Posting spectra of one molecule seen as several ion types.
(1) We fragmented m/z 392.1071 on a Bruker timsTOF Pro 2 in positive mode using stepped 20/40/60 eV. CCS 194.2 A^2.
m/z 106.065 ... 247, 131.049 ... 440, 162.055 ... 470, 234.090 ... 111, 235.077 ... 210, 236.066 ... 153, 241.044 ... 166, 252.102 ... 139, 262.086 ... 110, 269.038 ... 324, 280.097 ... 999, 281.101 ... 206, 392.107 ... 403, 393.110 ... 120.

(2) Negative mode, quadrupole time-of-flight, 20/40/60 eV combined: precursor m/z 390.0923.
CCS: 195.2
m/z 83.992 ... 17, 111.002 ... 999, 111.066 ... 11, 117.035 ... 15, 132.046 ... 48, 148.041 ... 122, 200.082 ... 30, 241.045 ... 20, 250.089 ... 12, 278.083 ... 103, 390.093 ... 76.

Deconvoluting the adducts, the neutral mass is 391.0998 from 392.1071 as [M+H]+, 391.0996 from 390.0923 as [M-H]-.
Elemental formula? C21H17N3O3S
Which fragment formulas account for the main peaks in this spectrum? from the [M-H]- precursor, 278.083 C17H12NO3-, 148.041 C8H6NO2-, 132.046 C8H6NO-, 111.002 C4H3N2S-
In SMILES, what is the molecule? Cc1ccc(NC(=O)c2oc3ccccc3c2CSc2ncccn2)c(O)c1
